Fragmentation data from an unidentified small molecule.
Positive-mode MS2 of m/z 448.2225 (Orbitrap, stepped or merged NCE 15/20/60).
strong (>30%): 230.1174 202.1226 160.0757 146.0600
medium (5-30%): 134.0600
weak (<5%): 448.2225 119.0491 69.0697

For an [M+H]+ ion, the uncharged species has mass 448.2225 - 1.0073 = 447.2152 Da.
66 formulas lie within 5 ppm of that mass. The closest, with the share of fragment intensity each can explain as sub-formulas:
C16H27F2N9O4 -0.4 ppm, 100%
C21H30ClN7O2 +0.6 ppm, 100%
C26H29N3O4 -1.3 ppm, 100%
Candidate C26H29N3O4 preferred (-1.3 ppm, RDBE 14); candidates such as C16H27F2N9O4 achieve the same coverage only with more heteroatom kinds.
Interpreting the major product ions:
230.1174 C14H16NO2+, loss of C12H14N2O2
202.1226 C13H16NO+, loss of C13H14N2O3
160.0757 C10H10NO+, loss of C16H20N2O3
146.0600 C9H8NO+, loss of C17H22N2O3
134.0600 C8H8NO+, loss of C18H22N2O3
Annotated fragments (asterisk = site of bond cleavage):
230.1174 *C(=O)C(CC(C)C)N1Cc2ccccc2C1=O
202.1226 *C(CC(C)C)N1Cc2ccccc2C1=O
160.0757 *CC(*)N1Cc2ccccc2C1=O
146.0600 *C(*)N1Cc2ccccc2C1=O
Matched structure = EiM08-03966, C26H29N3O4, COC(=O)C(Cc1c[nH]c2ccccc12)NC(=O)C(CC(C)C)N1Cc2ccccc2C1=O
